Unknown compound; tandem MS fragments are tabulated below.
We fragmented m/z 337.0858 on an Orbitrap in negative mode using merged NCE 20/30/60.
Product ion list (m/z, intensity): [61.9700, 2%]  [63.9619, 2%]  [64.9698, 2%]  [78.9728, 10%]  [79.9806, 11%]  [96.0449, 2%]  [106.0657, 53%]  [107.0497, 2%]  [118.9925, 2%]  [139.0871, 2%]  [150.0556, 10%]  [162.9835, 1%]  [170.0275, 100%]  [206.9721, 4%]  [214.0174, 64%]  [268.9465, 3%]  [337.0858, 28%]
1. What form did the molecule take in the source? [M-H]-
2. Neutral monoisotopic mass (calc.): 338.0936
3. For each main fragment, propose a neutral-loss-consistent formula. 214.0174 C8H8NO4S-, 170.0275 C7H8NO2S-, 106.0657 C7H8N-, 79.9806 H2NO2S-, 78.9728 HNO2S-
4. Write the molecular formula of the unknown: C15H18N2O5S
5. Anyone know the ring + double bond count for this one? 8
6. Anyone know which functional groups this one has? carboxylic acid; sulfonamide; benzene ring
7. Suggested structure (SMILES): Cc1cc(C(=O)O)ccc1S(=O)(=O)NC(C)c1c(C)noc1C
